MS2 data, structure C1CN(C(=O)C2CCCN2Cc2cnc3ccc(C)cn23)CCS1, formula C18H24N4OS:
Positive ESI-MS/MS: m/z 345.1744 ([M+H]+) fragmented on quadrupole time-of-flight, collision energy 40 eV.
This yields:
Mass: 116.0531; 133.0765; 145.0764; 213.1061
Int.: 272; 125; 999; 23
ann: C5H10NS+; C8H9N2+; C9H9N2+; C10H17N2OS+
